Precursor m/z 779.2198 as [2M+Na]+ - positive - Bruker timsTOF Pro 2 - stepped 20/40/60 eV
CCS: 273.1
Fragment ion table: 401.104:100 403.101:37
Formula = C19H20ClFN2O3
